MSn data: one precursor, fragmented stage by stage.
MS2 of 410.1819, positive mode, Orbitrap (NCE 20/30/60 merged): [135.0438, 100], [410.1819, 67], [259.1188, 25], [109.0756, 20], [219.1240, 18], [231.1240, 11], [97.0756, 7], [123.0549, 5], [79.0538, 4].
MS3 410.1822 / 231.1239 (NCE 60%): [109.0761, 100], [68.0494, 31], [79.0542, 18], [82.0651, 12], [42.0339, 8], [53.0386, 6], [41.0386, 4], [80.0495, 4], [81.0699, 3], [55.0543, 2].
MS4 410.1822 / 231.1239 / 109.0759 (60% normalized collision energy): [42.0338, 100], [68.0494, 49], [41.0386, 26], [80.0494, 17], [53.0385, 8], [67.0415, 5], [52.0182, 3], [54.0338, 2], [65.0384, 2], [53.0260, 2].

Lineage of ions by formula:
C21H24N5O4+, minus C9H9NO3 gives C12H15N4O+, minus C6H6N2O gives C6H9N2+
What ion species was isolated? [M+H]+. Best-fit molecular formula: C21H23N5O4. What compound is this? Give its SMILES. Cc1cc(C)nn1-c1nc(C)c(C)c(=O)n1CC(=O)NCc1ccc2c(c1)OCO2.
